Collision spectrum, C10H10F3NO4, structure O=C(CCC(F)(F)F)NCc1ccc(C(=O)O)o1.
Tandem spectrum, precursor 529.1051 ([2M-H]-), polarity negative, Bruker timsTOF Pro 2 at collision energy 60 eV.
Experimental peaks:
96.045 100
100.020 7
120.027 31
123.007 3
140.033 7
Ion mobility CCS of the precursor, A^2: 210.9
